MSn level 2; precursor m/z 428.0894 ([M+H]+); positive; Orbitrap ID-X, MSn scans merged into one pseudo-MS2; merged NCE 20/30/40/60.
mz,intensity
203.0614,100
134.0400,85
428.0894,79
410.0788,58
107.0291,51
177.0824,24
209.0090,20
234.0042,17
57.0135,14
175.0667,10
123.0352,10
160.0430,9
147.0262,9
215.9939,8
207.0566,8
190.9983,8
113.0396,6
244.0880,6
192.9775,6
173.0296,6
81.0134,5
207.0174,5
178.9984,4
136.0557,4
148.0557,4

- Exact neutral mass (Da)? 427.0824
- Molecular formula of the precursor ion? C21H19FN3O2S2+
- Annotate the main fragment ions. 410.0788 C21H17FN3OS2+, 234.0042 C11H8NOS2+, 215.9939 C11H6NS2+, 209.0090 C10H9OS2+, 203.0614 C11H8FN2O+, 190.9983 C10H7S2+, 177.0824 C10H10FN2+, 175.0667 C10H8FN2+
- Looking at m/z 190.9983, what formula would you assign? C10H7S2+
- What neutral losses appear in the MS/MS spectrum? H2O (water) to 410.0788
- Chemical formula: C21H18FN3O2S2
- Rings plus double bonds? 14
- Please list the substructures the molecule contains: amide; alcohol; benzene ring; thiophene; pyrazole; aryl fluoride
- Write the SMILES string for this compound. Cn1nc(-c2ccc(F)cc2)cc1C(=O)NCC(O)c1ccc(-c2cccs2)s1
- Which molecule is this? N-(2-{[2,2'-bithiophene]-5-yl}-2-hydroxyethyl)-3-(4-fluorophenyl)-1-methyl-1H-pyrazole-5-carboxamide
